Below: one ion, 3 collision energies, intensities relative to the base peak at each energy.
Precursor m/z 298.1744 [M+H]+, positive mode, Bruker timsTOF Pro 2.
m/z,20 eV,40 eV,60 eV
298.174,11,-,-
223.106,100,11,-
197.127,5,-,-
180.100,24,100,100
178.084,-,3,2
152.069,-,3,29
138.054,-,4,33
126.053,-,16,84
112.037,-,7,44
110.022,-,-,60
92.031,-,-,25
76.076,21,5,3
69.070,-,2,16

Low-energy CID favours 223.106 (C9H14F3N2O+), whereas high-energy CID favours 180.100 (C8H13F3N+).
Q: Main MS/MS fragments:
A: 223.106 C9H14F3N2O+, 180.100 C8H13F3N+, 152.069 C6H9F3N+, 138.054 C5H7F3N+, 126.053 C4H7F3N+, 112.037 C3H5F3N+, 110.022 C3H3F3N+, 92.031 C3H4F2N+
Q: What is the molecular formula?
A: C12H22F3N3O2
Q: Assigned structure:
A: CC(CO)NC(=O)NCC1CCN(CC(F)(F)F)CC1
Q: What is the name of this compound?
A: 3-[(2S)-1-hydroxypropan-2-yl]-1-{[1-(2,2,2-trifluoroethyl)piperidin-4-yl]methyl}urea
